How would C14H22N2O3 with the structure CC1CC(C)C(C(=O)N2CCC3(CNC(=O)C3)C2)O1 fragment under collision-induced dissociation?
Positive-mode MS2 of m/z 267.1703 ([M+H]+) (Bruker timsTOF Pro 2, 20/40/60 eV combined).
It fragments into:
79.054|65, 81.070|73, 82.065|42, 96.081|88, 99.081|586, 113.071|265, 124.076|120, 141.103|370, 167.082|81, 197.093|40, 249.160|129, 267.171|1000
Ion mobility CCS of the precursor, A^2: 163.1
